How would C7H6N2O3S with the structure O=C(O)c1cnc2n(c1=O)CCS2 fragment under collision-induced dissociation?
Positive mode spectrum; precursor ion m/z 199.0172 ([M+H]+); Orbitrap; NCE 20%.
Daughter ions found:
mz:
116.0051, 181.0066, 199.0170
Rel. Int.:
3, 14, 100
